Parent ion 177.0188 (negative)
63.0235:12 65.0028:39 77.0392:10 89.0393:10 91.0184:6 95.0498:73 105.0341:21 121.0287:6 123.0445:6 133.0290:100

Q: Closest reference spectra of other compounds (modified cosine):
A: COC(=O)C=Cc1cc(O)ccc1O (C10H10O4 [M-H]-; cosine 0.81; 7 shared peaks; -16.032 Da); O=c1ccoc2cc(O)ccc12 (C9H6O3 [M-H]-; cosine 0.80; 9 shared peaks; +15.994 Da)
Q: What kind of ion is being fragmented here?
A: [M-H]-
Q: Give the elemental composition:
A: C9H6O4
Q: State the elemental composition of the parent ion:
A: C9H5O4-
Q: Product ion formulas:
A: 133.0290 C8H5O2-, 105.0341 C7H5O-, 89.0393 C7H5-
Q: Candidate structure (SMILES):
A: c1ccc(O)c2c(C(=O)O)coc12
Q: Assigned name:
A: 4-hydroxybenzofuran-3-carboxylic Acid
Q: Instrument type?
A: Orbitrap ID-X
Q: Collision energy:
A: NCE 60%
